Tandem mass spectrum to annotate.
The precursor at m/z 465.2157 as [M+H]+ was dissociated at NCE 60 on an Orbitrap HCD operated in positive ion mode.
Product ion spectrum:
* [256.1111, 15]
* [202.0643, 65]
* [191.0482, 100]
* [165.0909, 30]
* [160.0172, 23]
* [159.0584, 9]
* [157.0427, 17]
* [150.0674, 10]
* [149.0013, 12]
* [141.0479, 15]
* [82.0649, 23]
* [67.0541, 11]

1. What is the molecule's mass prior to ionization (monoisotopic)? 464.2093
2. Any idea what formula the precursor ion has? C22H33N4O5S+
3. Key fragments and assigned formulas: 256.1111 C11H18N3O2S+; 202.0643 C7H12N3O2S+; 191.0482 C6H11N2O3S+; 165.0909 C10H13O2+; 160.0172 C4H6N3O2S+; 157.0427 C6H9N2OS+; 82.0649 C5H8N+; 67.0541 C5H7+
4. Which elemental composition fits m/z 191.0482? C6H11N2O3S+
5. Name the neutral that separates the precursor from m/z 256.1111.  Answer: C11H15NO3
6. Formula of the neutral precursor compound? C22H32N4O5S
7. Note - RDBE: 9
8. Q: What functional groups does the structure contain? amide, methoxy, sulfonamide, benzene ring, piperidine, imidazole
9. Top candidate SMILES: COc1ccc(CCNC(=O)C2CCN(S(=O)(=O)c3cn(C(C)C)cn3)CC2)cc1OC
10. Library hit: N-[2-(3,4-DIMETHOXYPHENYL)ETHYL]-1-{[1-(PROPAN-2-YL)-1H-IMIDAZOL-4-YL]SULFONYL}PIPERIDINE-4-CARBOXAMIDE
